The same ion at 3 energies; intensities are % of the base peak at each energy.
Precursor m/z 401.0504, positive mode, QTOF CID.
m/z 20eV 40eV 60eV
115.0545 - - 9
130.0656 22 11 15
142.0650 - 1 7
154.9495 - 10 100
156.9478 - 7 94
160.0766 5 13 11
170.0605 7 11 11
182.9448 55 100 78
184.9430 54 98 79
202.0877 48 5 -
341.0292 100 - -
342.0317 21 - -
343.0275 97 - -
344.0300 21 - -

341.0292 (C17H14BrN2O+) dominates at low energy and 154.9495 (C6H4Br+) at high energy.
Adduct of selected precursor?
[M+H]+
Top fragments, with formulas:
341.0292 C17H14BrN2O+; 202.0877 C12H12NO2+; 182.9448 C7H4BrO+; 170.0605 C11H8NO+; 160.0766 C10H10NO+; 154.9495 C6H4Br+; 130.0656 C9H8N+
Neutral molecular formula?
C19H17BrN2O3
What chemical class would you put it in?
Benzenoids > Benzene and substituted derivatives
Structure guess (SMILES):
c1ccc2c(CC(NC(=O)c3ccccc3Br)C(=O)OC)c[nH]c2c1
